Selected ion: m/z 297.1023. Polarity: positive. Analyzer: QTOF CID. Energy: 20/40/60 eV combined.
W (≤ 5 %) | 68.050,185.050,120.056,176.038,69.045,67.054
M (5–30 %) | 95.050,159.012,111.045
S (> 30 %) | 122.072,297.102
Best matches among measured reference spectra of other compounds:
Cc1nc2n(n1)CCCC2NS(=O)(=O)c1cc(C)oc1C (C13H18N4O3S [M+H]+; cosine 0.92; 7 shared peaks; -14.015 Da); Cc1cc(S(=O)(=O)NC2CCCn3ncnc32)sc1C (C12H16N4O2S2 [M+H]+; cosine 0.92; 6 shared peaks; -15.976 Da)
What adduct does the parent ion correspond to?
[M+H]+
What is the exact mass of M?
296.0943
Formula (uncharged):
C12H16N4O3S
Main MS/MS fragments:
159.012 C6H7O3S+, 122.072 C6H8N3+, 95.050 C6H7O+, 68.050 C4H6N+
From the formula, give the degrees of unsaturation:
7
Compound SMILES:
Cc1cc(S(=O)(=O)NC2CCCn3ncnc32)c(C)o1
